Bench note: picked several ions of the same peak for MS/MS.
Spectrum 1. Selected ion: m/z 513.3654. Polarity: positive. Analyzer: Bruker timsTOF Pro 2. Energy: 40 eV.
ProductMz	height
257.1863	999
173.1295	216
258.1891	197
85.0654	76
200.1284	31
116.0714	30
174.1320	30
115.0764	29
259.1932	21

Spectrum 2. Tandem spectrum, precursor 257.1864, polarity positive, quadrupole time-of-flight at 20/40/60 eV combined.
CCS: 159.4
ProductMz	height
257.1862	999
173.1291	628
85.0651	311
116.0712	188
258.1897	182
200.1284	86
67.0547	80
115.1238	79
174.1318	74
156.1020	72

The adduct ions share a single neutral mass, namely 256.1791 from 513.3654 as [2M+H]+, 256.1791 from 257.1864 as [M+H]+.
Q: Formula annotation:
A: C13H24N2O3
Q: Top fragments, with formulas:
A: from the [2M+H]+ precursor, 257.1863 C13H25N2O3+; 200.1284 C10H18NO3+; 173.1295 C8H17N2O2+; 116.0714 C5H10NO2+; 85.0654 C5H9O+
Q: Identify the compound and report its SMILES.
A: CC1CN(C(=O)COCC2CCCO2)CC(C)N1
